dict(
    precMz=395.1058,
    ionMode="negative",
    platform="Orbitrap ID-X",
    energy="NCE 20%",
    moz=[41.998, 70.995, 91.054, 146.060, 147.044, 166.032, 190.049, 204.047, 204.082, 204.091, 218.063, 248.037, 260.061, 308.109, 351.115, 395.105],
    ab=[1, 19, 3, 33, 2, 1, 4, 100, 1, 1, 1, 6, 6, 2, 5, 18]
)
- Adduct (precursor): [M-H]-
- State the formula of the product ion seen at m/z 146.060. C9H8NO-
- Give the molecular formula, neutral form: C21H20N2O4S
- Structure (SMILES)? COc1cccc(-c2nc(C)c(C(=O)NC(Cc3ccccc3)C(=O)O)s2)c1
- Can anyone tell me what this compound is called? EiM08-12838
